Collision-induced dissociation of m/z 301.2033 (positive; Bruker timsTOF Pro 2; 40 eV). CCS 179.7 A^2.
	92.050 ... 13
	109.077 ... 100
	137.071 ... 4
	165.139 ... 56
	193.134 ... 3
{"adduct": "[M+H]+", "neutral_mass": "300.1950", "formula": "C17H24N4O", "fragments": "165.139 C10H17N2+; 137.071 C7H9N2O+; 109.077 C6H9N2+; 92.050 C6H6N+", "smiles": "Cc1nn(CC(C)C)c(C)c1CC(=O)NCc1ccccn1"}
